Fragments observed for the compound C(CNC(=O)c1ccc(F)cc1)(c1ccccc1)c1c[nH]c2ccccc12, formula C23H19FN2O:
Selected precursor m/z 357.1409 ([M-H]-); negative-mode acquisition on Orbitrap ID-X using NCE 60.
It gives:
41.998 (1.00) <CNO->, 138.035 (0.18), 128.049 (0.10) <C9H6N->, 206.096 (0.06) <C15H12N->, 116.050 (0.06) <C8H6N->, 205.088 (0.05) <C15H11N->
